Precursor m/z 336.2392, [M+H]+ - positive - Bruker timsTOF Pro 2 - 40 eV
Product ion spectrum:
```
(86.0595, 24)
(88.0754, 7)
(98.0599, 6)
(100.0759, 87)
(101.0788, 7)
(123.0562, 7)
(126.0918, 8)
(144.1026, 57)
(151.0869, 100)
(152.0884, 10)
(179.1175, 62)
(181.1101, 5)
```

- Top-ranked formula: C17H29N5O2
- Annotated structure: CC1CC(n2nnc3c2CN(CC(O)CN2CCOCC2)CC3)C1
- Exam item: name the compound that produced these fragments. 1-[3-(3-methylcyclobutyl)-3H,4H,5H,6H,7H-[1,2,3]triazolo[4,5-c]pyridin-5-yl]-3-(morpholin-4-yl)propan-2-ol
